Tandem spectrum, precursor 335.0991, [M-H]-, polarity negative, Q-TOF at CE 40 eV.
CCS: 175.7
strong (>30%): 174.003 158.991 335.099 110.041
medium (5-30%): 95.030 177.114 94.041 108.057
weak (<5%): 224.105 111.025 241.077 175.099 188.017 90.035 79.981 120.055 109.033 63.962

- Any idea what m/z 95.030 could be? C6H4F-
- Based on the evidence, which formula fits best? C15H17FN4O2S
- IHD? 9
- Substructures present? sulfonamide, benzene ring, piperidine, aryl fluoride
- Molecular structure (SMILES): O=S(=O)(NC1CCCN(c2cnccn2)C1)c1cccc(F)c1
